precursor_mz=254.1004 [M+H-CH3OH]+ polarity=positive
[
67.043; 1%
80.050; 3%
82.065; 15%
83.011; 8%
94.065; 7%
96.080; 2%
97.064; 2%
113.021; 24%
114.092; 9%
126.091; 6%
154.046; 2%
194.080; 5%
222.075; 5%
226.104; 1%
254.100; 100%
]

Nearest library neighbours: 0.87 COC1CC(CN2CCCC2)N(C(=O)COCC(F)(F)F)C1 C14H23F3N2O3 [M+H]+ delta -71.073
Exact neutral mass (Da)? 285.1188
MolecularFormula: C11H18F3NO4
Write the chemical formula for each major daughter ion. 114.092 C6H12NO+, 113.021 C3H4F3O+, 82.065 C5H8N+
Structure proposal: COCC1CC(OC)CN1C(=O)COCC(F)(F)F
Which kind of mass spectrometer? Bruker timsTOF Pro 2
Which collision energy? stepped 20/40/60 eV
CCS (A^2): 144.0
